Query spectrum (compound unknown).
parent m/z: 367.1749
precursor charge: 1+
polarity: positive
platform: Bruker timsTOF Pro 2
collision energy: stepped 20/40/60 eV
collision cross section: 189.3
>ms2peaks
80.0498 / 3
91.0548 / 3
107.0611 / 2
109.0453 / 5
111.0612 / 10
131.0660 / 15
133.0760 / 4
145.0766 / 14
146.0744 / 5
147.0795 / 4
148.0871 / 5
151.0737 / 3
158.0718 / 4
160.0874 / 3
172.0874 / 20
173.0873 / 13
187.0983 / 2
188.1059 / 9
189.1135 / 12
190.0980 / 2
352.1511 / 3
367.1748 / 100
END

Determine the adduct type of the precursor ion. [M+H]+
What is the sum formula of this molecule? C18H21F3N4O
Structure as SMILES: Cn1cc(Nc2cccc(NC(=O)C3CCCCC3C(F)(F)F)c2)cn1
